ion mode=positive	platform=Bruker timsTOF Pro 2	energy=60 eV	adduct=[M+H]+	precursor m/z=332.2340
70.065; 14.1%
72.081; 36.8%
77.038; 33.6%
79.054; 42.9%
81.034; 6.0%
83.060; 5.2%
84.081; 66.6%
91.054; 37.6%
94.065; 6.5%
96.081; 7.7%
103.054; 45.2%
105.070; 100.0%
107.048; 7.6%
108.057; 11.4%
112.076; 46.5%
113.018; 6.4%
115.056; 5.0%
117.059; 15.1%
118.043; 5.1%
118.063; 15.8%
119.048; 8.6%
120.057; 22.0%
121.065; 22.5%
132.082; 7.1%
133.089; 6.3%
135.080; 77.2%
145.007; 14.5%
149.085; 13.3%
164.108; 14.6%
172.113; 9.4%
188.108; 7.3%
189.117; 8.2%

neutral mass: 331.2260
precursor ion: C19H30N3O2+
fragments: 135.080 C9H11O+, 112.076 C6H10NO+, 105.070 C8H9+, 103.054 C8H7+, 91.054 C7H7+, 84.081 C5H10N+, 79.054 C6H7+, 72.081 C4H10N+
diagnostic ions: 91.054 = benzyl/tropylium; 84.081 = tetrahydropyridinium (piperidine type); 77.038 = phenyl
formula: C19H29N3O2
groups: lactam; methoxy; secondary amine; tertiary amine; benzene ring; pyrrolidine
smiles: c1ccc(C(CNC2CCC(=O)N(C)C2)N2CCCC2)c(OC)c1
